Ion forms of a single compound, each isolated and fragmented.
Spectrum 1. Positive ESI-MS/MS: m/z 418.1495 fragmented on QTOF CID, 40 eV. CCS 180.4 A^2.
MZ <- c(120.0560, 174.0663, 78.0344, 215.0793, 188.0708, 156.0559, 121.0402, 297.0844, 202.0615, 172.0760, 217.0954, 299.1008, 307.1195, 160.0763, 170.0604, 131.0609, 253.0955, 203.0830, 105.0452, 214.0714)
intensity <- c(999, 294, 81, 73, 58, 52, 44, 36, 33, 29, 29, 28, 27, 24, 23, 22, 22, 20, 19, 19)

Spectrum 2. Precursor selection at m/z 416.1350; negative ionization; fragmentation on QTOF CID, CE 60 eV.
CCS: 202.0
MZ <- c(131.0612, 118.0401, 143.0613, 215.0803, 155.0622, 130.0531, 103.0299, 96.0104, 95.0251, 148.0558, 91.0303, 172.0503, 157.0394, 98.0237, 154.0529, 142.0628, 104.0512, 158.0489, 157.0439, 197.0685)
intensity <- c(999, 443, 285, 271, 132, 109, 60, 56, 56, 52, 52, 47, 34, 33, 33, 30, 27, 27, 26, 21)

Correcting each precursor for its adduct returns 417.1422 from 418.1495 as [M+H]+, 417.1423 from 416.1350 as [M-H]-.
Formula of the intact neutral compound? C20H18F3N5O2. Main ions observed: from the [M+H]+ precursor, 215.0793 C10H10F3N2+; 202.0615 C10H8N3O2+; 174.0663 C9H8N3O+; 156.0559 C9H6N3+; 120.0560 C6H6N3+. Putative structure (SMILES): O=C(CCc1nc(-c2ccccn2)no1)Nc1cccc2c1CN(CC(F)(F)F)C2. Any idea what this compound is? 3-[3-(pyridin-2-yl)-1,2,4-oxadiazol-5-yl]-N-[2-(2,2,2-trifluoroethyl)-2,3-dihydro-1H-isoindol-4-yl]propanamide.
